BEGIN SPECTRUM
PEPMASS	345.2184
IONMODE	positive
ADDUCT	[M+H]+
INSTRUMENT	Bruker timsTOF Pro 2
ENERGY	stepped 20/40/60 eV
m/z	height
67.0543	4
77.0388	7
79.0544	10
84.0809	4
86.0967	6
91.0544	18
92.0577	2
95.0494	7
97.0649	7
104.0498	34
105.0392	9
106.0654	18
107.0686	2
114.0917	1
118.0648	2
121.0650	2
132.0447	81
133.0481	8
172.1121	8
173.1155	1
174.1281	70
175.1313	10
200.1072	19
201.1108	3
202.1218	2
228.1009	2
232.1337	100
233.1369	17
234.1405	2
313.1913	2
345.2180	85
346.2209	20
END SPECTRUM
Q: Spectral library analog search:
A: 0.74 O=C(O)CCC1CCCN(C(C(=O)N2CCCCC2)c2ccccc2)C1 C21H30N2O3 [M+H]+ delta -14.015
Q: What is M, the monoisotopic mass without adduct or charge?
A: 344.2100
Q: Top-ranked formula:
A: C20H28N2O3
Q: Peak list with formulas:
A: 232.1337 C14H18NO2+; 200.1072 C13H14NO+; 174.1281 C12H16N+; 132.0447 C8H6NO+; 104.0498 C7H6N+
Q: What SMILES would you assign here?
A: COC(=O)C1CCCC1NC(C(=O)N1CCCCC1)c1ccccc1
